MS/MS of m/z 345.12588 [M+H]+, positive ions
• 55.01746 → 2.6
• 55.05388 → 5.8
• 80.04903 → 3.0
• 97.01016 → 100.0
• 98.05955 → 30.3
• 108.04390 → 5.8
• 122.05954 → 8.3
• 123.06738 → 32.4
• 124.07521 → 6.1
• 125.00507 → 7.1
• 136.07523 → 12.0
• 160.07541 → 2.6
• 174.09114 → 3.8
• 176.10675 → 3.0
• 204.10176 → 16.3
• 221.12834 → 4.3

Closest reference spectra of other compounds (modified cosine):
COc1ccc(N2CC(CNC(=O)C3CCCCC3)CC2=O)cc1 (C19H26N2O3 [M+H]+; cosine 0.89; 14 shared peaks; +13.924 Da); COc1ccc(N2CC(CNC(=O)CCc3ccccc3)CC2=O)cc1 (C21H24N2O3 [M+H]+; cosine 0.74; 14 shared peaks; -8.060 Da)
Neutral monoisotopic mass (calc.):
344.1195
Possible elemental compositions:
C13H21ClN6OS (0.0 ppm), C12H23Cl2FN4O2 (+1.1 ppm), C18H20N2O3S (-2.5 ppm), C10H22ClFN6O2S (-3.3 ppm); 43 CHNOPSFCl formulas within 5 ppm
Which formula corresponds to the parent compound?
C18H20N2O3S
The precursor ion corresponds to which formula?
C18H21N2O3S+
Key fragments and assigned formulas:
204.10176 C12H14NO2+; 136.07523 C8H10NO+; 123.06738 C7H9NO+; 98.05955 C5H8NO+; 97.01016 C5H5S+
Detected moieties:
amide; lactam; methoxy; benzene ring; thiophene
Structure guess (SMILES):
O=C1CC(CNC(=O)Cc2cccs2)CN1c1ccc(OC)cc1
Instrument:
Orbitrap ID-X
CE:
NCE 60
